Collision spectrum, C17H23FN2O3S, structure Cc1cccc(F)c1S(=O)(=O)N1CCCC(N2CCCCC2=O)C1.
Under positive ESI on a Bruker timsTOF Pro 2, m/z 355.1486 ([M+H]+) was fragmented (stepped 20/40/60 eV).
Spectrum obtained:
MAJOR, above 30% of base peak | 109.045 173.007 355.150
MODERATE, 5-30% | 82.065 83.029 83.073 100.076 137.051 202.034 256.081
MINOR, below 5% | 125.040 175.006
CCS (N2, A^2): 177.2
